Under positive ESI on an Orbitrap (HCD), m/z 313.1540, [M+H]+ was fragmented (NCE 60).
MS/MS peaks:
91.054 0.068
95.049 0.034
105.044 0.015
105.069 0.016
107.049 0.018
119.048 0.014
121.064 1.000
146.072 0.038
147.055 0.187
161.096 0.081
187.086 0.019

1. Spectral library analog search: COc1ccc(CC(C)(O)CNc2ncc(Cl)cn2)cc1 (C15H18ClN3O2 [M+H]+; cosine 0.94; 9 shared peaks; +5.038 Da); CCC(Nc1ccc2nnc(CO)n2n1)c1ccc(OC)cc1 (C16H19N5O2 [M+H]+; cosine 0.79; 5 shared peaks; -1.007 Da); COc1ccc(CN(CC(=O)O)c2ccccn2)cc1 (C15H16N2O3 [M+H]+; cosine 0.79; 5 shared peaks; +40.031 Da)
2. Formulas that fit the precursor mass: C12H21N6O2P (+1.2 ppm), C13H20F4N2O2 (+2.0 ppm), C18H20N2O3 (-2.1 ppm), C11H20N8OS (-4.3 ppm); 18 CHNOPSFCl formulas within 5 ppm
3. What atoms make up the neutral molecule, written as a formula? C18H20N2O3
4. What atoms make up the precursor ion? C18H21N2O3+
5. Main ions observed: 161.096 C11H13O+, 147.055 C8H7N2O+, 146.072 C10H10O+, 121.064 C8H9O+, 95.049 C6H7O+, 91.054 C7H7+
6. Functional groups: alcohol, methoxy, benzene ring
7. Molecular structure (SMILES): COc1ccc(CC(C)(O)CNc2nc3ccccc3o2)cc1
